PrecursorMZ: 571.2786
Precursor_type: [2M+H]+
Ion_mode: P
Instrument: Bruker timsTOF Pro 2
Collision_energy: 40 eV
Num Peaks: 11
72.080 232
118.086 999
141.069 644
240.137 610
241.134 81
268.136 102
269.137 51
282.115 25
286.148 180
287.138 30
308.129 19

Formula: C17H19NO3
Diagnostic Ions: 72.080 = valine immonium
Smiles: CC(C)C(NC(=O)Cc1cccc2ccccc12)C(=O)O
